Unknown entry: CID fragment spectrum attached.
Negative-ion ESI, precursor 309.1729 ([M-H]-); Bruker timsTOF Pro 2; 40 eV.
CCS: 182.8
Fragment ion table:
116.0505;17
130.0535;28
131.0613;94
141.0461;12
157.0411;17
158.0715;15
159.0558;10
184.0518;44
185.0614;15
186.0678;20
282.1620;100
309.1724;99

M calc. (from [M-H]-): 309.1729 + 1.0073 = 310.1802 Da
Searched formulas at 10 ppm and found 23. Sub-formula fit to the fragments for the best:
C15H23FN4O2 -1.1 ppm, 71%
C18H22N4O +2.6 ppm, 100%
C16H27N2O2P -2.7 ppm, 72%
C17H27ClN2O -3.3 ppm, 74%
C11H19FN10 +7.6 ppm, 92%
The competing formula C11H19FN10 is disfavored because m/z 185.0614, explained by C18H22N4O as C10H7N3O-, is not a subformula ion of it.
Consensus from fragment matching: C18H22N4O (+2.6 ppm error, RDBE 10).
Explained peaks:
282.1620 C17H20N3O-, loss of hydrogen cyanide (CHN)
186.0678 C10H8N3O-, loss of C8H13N
185.0614 C10H7N3O-, loss of C8H14N
184.0518 C10H6N3O-, loss of C8H15N
158.0715 C9H8N3-, loss of C9H13NO
141.0461 C9H5N2-, loss of C9H16N2O
Everything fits O=C(Nc1cnn(-c2ccccc2)c1)C1CC2CCCCC2N1, a C18H22N4O molecule.
